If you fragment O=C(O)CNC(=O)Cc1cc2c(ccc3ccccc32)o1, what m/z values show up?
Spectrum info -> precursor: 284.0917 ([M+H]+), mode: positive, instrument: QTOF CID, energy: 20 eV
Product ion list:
76.0400[0.07]
181.0656[1.00]
209.0602[0.13]
238.0872[0.08]
CCS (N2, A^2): 165.8
